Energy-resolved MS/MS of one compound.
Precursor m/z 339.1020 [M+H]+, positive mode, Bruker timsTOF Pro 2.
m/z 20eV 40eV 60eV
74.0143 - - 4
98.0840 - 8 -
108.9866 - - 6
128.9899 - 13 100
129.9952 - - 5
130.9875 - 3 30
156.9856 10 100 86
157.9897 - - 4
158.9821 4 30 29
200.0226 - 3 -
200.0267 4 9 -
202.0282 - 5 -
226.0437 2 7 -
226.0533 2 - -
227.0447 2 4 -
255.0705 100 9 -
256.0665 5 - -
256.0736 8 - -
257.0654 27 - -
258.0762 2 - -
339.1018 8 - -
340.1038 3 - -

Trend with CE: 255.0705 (C12H13ClFN2O+) dominant early, 128.9899 (C6H3ClF+) dominant late.
Q: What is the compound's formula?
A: C15H16ClFN4O2
Q: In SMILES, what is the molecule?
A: Cc1nc(CN2CCN(C(=O)c3ccc(Cl)c(F)c3)CC2)no1
Q: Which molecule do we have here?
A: 1-(4-chloro-3-fluorobenzoyl)-4-[(5-methyl-1,2,4-oxadiazol-3-yl)methyl]piperazine
